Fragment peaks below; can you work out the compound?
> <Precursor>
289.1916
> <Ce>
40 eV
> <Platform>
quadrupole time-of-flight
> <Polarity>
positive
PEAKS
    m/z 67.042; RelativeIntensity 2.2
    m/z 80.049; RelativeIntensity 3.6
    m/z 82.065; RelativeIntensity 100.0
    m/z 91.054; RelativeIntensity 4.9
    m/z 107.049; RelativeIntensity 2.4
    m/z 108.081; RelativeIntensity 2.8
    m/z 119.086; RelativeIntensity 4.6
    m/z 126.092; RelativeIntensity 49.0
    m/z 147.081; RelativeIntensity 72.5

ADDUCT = [M+H]+
FORMULA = C17H24N2O2
SMILES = O=C(CCC1CCNC1)NCCc1ccc2c(c1)CCO2
